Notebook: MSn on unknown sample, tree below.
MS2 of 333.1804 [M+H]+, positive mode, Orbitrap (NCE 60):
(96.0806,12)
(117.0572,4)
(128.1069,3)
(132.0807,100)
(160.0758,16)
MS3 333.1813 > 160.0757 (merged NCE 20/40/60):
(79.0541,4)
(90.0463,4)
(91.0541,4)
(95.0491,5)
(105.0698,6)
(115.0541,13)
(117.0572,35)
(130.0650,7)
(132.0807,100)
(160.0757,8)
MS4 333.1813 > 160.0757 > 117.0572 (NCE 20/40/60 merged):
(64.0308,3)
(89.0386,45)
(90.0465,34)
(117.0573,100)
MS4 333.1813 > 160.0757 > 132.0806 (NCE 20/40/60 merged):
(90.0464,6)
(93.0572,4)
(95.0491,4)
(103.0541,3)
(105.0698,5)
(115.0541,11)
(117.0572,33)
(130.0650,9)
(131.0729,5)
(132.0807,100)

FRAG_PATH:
C18H25N2O4+ -(C8H15NO3)-> C10H10NO+ -(C2H3O)-> C8H7N+
C18H25N2O4+ -(C8H15NO3)-> C10H10NO+ -(CO)-> C9H10N+
1. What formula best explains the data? C18H24N2O4
2. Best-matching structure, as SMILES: COCC1(O)CCN(C(=O)CN2C(=O)CCc3ccccc32)CC1
